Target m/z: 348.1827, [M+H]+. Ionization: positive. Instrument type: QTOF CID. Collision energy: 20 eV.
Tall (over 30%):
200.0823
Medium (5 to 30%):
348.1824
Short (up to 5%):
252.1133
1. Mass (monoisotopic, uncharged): 347.1746
2. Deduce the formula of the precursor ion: C20H22N5O+
3. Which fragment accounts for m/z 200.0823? C11H10N3O+
4. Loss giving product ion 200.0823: C9H12N2
5. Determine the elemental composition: C20H21N5O
6. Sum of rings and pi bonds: 13
7. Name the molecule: N-cyclopropyl-6-(3,5-dimethyl-1H-pyrazol-1-yl)-N-[(pyridin-2-yl)methyl]pyridine-3-carboxamide
8. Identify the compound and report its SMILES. Cc1cc(C)n(-c2ccc(C(=O)N(Cc3ccccn3)C3CC3)cn2)n1
